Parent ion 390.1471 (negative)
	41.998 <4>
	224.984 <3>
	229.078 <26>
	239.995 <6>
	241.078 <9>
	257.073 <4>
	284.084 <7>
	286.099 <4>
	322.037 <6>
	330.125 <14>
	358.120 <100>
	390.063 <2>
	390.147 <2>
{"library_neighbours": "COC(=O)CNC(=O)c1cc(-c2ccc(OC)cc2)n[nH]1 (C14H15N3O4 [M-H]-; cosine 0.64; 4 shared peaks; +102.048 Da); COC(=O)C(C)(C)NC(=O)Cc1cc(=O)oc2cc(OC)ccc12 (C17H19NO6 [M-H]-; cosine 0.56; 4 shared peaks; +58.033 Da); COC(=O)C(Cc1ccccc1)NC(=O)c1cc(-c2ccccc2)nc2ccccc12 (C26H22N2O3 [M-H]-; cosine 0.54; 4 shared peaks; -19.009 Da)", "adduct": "[M-H]-", "candidate_formulas": "C19H22FN3O5 (+0.1 ppm), C19H28ClF2NOS (-1.1 ppm), C21H26ClNO4 (-1.7 ppm), C20H26FN3S2 (-2.2 ppm), C13H26N7O3PS (-3.0 ppm); 53 CHNOPSFCl formulas within 5 ppm", "formula": "C19H22FN3O5", "diagnostic_ions": "41.998 = cyanate", "name": "METHYL 4-{[1-(ETHOXYCARBONYL)PIPERIDIN-4-YL]AMINO}-6-FLUORO-2-OXO-1,2-DIHYDROQUINOLINE-3-CARBOXYLATE", "smiles": "O=C(OCC)N1CCC(Nc2c(C(=O)OC)c(=O)[nH]c3ccc(F)cc23)CC1", "instrument": "Orbitrap ID-X", "collision_energy": "NCE 30"}
